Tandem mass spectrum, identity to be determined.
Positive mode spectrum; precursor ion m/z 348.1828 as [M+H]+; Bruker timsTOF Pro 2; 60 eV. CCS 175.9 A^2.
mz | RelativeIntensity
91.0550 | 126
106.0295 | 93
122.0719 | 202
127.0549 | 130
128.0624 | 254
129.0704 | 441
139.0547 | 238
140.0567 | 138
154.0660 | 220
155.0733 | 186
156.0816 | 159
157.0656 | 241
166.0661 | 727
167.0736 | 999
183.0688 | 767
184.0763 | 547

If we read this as [M+H]+, the neutral should be 348.1828 - 1.0073 = 347.1755 Da.
Filtering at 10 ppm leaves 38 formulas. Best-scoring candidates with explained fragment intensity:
C17H22FN5O2 -0.7 ppm, 100%
C18H26N3O2P -2.1 ppm, 97%
C20H21N5O +2.6 ppm, 100%
C19H26ClN3O -2.6 ppm, 84%
C17H25N5OS -7.1 ppm, 100%
Fragment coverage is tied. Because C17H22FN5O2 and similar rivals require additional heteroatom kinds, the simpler C20H21N5O is chosen (+2.6 ppm; RDBE 13).
Taking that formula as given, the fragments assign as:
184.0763 C12H10NO+, loss of C8H12N4
167.0736 C12H9N+, loss of C8H13N4O
166.0661 C12H8N+, loss of C8H14N4O
154.0660 C11H8N+, loss of C9H14N4O
139.0547 C11H7+, loss of C9H15N5O
Confirmed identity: 3-benzyl-4-{3-cyclopropyl-5H,6H,7H,8H-[1,2,4]triazolo[4,3-a]pyrazine-7-carbonyl}-1H-pyrrole, C20H21N5O, O=C(c1c[nH]cc1Cc1ccccc1)N1CCn2c(nnc2C2CC2)C1
